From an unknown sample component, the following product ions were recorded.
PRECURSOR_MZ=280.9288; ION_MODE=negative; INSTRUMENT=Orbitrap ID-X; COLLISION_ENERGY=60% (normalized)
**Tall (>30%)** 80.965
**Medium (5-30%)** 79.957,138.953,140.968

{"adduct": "[M-H]-", "formula": "C4H10O6S4", "smiles": "O=S(=O)(O)CCSSCCS(=O)(=O)O"}
